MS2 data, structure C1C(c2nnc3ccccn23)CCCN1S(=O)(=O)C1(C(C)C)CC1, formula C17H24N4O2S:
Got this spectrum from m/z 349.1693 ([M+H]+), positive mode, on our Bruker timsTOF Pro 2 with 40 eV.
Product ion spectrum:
174.104|100 (C10H12N3+),285.208|95,146.072|50 (C8H8N3+),203.130|50 (C11H15N4+),201.115|39 (C11H13N4+),170.072|33 (C10H8N3+),172.088|31 (C10H10N3+),175.111|14,349.171|13 (C17H25N4O2S+),120.057|10 (C6H6N3+),133.067|9,231.071|8 (C11H11N4S+)
